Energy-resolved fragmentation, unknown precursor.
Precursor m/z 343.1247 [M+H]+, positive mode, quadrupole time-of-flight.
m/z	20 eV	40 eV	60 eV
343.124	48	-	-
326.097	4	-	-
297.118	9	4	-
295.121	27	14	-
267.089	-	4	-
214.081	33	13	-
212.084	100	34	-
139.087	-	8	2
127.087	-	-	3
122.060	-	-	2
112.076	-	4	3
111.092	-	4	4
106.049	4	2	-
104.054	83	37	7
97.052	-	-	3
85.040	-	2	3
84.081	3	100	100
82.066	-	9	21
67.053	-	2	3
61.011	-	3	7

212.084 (C11H15ClNO+) is most intense at low collision energy but is overtaken by 84.081 (C5H10N+) at high collision energy.
fragments: 295.121 C15H20ClN2O2+, 212.084 C11H15ClNO+, 104.054 C4H10NS+, 84.081 C5H10N+, 82.066 C5H8N+
formula: C16H23ClN2O2S
name: (2S)-2-amino-1-[4-(2-chlorophenoxy)piperidin-1-yl]-4-(methylsulfanyl)butan-1-one
smiles: CSCCC(N)C(=O)N1CCC(Oc2ccccc2Cl)CC1
